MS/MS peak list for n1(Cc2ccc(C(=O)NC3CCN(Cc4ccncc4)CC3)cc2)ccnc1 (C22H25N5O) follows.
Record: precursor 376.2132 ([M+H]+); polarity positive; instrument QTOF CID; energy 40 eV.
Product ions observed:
80.049 -> 3 <C5H6N+>
92.049 -> 4 <C6H6N+>
121.077 -> 3 <C7H9N2+>
131.050 -> 4 <C9H7O+>
135.091 -> 3 <C8H11N2+>
147.093 -> 39 <C9H11N2+>
173.108 -> 100 <C11H13N2+>
175.123 -> 12 <C11H15N2+>
185.071 -> 16 <C11H9N2O+>
190.135 -> 2 <C11H16N3+>
CCS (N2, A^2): 185.3
